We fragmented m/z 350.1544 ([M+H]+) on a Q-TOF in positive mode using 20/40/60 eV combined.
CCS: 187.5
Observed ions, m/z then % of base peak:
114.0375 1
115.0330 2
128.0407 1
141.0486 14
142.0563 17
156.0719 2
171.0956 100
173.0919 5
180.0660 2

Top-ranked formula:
C17H23N3O3S
Which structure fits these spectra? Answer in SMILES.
O(C)C(=O)c1c(C)[nH]c(C(=O)N(C)c2nc(C(C)CC)cs2)c1C
Any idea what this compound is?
methyl 5-{[4-(butan-2-yl)-1,3-thiazol-2-yl](methyl)carbamoyl}-2,4-dimethyl-1H-pyrrole-3-carboxylate
